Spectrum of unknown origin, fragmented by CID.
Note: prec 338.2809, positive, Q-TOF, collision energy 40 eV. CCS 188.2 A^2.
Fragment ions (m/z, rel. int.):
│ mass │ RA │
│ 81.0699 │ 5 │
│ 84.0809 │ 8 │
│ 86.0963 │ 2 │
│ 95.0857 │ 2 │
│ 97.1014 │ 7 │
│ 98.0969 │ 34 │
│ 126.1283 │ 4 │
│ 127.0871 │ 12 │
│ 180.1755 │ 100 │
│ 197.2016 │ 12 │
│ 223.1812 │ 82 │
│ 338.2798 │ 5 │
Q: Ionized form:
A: [M+H]+
Q: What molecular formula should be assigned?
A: C19H35N3O2
Q: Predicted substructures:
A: alcohol; tertiary amine; urea; piperidine
Q: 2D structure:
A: N(C(=O)NC1(CO)CCCC1)C1CCN(CC2CCCCC2)CC1
